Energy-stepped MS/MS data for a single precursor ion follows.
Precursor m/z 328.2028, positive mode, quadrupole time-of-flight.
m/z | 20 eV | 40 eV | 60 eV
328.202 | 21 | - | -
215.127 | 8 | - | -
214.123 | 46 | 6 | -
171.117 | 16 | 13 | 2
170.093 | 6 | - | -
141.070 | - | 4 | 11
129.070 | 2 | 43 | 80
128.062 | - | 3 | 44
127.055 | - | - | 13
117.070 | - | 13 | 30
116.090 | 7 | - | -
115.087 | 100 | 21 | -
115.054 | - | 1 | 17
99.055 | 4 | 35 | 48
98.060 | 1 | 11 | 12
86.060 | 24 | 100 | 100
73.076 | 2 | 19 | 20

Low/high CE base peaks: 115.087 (C5H11N2O+) / 86.060 (C4H8NO+).
{"adduct": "[M+H]+", "fragments": "214.123 C14H16NO+; 171.117 C13H15+; 141.070 C11H9+; 129.070 C10H9+; 128.062 C10H8+; 127.055 C10H7+; 117.070 C9H9+; 115.087 C5H11N2O+", "formula": "C19H25N3O2", "smiles": "O=C1CCN(C(=O)NCC2CC23CCCc2ccccc23)CCN1"}
